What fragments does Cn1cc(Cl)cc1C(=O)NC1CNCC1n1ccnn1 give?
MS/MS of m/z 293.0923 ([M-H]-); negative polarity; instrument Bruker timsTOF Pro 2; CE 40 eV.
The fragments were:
79.0320; 0.044 | 81.0469; 0.203 | 99.9965; 0.266 | 107.0246; 0.085 | 107.0272; 0.203 | 109.0406; 0.038 | 114.0114; 1.000 | 121.0406; 0.045 | 122.0712; 0.027 | 124.0868; 0.061 | 139.9883; 0.104 | 150.0667; 0.830 | 205.0412; 0.024 | 222.0431; 0.678 | 249.0535; 0.078 | 249.0580; 0.029 | 265.0870; 0.047
Collision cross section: 166.1
